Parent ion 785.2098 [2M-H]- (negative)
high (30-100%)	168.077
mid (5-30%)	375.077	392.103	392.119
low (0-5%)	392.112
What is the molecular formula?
C18H20ClN3O5
Elemental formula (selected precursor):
C36H39Cl2N6O10-
Major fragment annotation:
168.077 C7H10N3O2-
Resolved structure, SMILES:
O=C1NC(=O)C2(CCN(C(=O)Cc3cc(Cl)c4c(c3)OCCCO4)CC2)N1
Which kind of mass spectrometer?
Bruker timsTOF Pro 2
Which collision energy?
60 eV
Collision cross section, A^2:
263.8
